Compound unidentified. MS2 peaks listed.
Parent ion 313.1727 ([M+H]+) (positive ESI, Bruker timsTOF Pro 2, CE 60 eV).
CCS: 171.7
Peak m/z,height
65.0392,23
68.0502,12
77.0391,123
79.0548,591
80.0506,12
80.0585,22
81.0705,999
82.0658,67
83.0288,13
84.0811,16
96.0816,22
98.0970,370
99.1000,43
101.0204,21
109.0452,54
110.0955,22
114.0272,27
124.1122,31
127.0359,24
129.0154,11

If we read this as [M+H]+, the neutral should be 313.1727 - 1.0073 = 312.1654 Da.
Of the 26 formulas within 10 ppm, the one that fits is C16H22F2N2O2 (+1.6 ppm, RDBE 6).
Top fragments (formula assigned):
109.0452 C7H6F+, loss of C9H17FN2O2; fluorobenzyl
98.0970 C6H12N+, loss of C10H11F2NO2
82.0658 C5H8N+, loss of C11H15F2NO2
81.0705 C6H9+, loss of C10H14F2N2O2
77.0391 C6H5+, loss of C10H18F2N2O2; phenyl
Fragments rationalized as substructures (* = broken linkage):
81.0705 *C1CCC(*)CC1
Confirmed: C1CC(NC(C)=O)CCC1NCCOc1ccc(F)cc1F (C16H22F2N2O2).
